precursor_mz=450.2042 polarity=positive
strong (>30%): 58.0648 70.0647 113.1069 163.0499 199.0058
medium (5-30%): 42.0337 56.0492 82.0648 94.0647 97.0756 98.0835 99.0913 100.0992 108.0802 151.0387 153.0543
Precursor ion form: [M+H]+. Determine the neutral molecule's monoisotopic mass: 449.1984. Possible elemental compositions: C15H34ClF2N7S2 (-1.0 ppm), C18H35F3NO4PS (-1.6 ppm), C22H31N3O5S (-3.4 ppm); 83 CHNOPSFCl formulas within 5 ppm. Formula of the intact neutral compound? C22H31N3O5S. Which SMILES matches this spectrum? CN1CCN(CC#CCOC2CCN(S(=O)(=O)c3ccc4c(c3)OCCO4)CC2)CC1. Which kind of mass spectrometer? Orbitrap ID-X. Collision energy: 60% (normalized).
